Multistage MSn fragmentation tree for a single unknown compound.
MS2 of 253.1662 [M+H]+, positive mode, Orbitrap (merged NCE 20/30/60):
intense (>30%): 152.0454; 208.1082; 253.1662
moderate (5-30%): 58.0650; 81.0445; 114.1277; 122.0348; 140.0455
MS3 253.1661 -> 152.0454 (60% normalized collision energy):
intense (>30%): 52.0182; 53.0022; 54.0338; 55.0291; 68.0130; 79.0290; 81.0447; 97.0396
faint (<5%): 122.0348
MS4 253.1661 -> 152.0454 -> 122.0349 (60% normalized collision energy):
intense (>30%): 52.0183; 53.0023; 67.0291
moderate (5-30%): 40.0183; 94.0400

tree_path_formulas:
C12H21N4O2+ -(C6H15N)-> C6H6N3O2+ -(CH2O)-> C5H4N3O+
Give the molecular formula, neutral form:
C12H20N4O2
Putative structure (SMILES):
CN(C)CC(C)(C)CNc1ncc(C(=O)O)cn1
